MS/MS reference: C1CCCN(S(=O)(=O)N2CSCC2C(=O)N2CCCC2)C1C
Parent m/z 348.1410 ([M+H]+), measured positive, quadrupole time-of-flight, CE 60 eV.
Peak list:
68.0496 / 7 (C4H6N+), 70.0653 / 26 (C4H8N+), 72.0810 / 33 (C4H10N+), 84.0812 / 81 (C5H10N+), 86.0062 / 33 (C3H4NS+), 88.0216 / 19 (C3H6NS+), 96.0813 / 67 (C6H10N+), 98.0610 / 41 (C5H8NO+), 98.0967 / 34 (C6H12N+), 102.0377 / 7 (C4H8NS+), 111.0926 / 6 (C6H11N2+), 123.0927 / 29 (C7H11N2+), 124.0763 / 70 (C7H10NO+), 126.0921 / 100 (C7H12NO+), 134.0277 / 39 (C4H8NO2S+), 139.0873 / 47 (C7H11N2O+), 156.0483 / 11 (C7H10NOS+), 158.0642 / 6 (C7H12NOS+), 185.0747 / 45 (C8H13N2OS+), 189.0331 / 7 (C6H9N2O3S+)
CCS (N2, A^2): 173.0
